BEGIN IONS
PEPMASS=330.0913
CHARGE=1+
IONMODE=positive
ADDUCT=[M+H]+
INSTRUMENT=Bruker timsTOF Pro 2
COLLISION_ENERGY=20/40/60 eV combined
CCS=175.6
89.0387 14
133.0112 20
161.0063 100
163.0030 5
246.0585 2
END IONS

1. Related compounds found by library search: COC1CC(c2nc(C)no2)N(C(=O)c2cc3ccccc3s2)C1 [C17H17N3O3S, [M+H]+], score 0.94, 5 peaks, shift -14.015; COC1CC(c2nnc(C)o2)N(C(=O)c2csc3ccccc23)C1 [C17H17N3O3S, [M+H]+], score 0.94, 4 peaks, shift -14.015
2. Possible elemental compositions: C11H18F3N3OS2 (-1.0 ppm), C13H16FN3O4S (-1.6 ppm), C16H15N3O3S (+1.9 ppm), C12H21ClFNO4S (-7.2 ppm); 70 CHNOPSFCl formulas within 10 ppm
3. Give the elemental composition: C16H15N3O3S
4. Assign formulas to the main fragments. 161.0063 C9H5OS+, 133.0112 C8H5S+
5. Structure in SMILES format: Cc1nnc(C2COCCN2C(=O)c2cc3ccccc3s2)o1
